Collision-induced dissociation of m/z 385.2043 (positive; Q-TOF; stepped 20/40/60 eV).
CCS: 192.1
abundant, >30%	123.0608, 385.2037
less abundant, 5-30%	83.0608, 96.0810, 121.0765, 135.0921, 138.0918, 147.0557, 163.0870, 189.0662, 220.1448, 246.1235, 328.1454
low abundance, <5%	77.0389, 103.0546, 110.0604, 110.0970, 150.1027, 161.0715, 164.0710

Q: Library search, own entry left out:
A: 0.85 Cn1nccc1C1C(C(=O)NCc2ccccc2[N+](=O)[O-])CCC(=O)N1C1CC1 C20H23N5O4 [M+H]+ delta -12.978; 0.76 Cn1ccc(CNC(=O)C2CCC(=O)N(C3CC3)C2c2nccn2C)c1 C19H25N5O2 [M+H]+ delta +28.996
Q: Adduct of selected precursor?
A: [M+H]+
Q: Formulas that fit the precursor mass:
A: C15H31Cl2FN6 (-0.3 ppm), C13H27ClF2N8O (+1.5 ppm), C21H25FN4O2 (+2.3 ppm), C17H34Cl2N2O3 (+6.2 ppm), C18H29FN4O2S (-6.5 ppm); 68 CHNOPSFCl formulas within 10 ppm
Q: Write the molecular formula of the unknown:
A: C21H25FN4O2
Q: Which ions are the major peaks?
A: 246.1235 C13H16N3O2+, 220.1448 C12H18N3O+, 189.0662 C10H9N2O2+, 163.0870 C9H11N2O+, 147.0557 C8H7N2O+, 123.0608 C8H8F+, 121.0765 C7H9N2+, 83.0608 C4H7N2+
Q: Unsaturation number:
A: 11
Q: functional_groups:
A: amide; lactam; benzene ring; pyrazole; aryl fluoride
Q: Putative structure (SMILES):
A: Cc1cc(CNC(=O)C2CCC(=O)N(C3CC3)C2c2ccnn2C)ccc1F
